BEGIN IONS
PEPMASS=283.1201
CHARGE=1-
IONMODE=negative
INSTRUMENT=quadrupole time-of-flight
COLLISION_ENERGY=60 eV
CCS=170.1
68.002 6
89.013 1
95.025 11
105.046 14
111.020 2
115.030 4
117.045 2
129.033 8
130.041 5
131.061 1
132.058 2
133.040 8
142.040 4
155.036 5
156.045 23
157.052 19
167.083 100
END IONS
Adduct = [M-H]-
Neutral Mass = 284.1273
Candidate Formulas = C15H16N4O2 (+0.2 ppm), C10H17ClN8 (+3.2 ppm), C14H20O6 (+4.9 ppm); 27 CHNOPSFCl formulas within 10 ppm
Formula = C15H16N4O2
Fragments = 167.083 C8H11N2O2-; 157.052 C8H5N4-; 105.046 C6H5N2-
Rdbe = 10
Smiles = CC1(C)CCC(c2nc(-c3nccc4[nH]ccc34)no2)O1
